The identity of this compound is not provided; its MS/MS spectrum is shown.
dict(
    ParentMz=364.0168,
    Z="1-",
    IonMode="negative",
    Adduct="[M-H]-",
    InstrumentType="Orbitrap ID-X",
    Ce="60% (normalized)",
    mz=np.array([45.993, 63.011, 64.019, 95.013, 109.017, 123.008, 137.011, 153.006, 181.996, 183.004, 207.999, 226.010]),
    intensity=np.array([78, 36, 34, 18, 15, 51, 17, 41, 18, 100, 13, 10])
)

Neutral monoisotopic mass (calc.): 365.0244
Formula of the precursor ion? C12H6N5O9-
Formula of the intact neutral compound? C12H7N5O9
Deduced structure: O=C(NN=Cc1ccc([N+](=O)[O-])o1)c1cc([N+](=O)[O-])cc([N+](=O)[O-])c1O
Any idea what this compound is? Nifursol
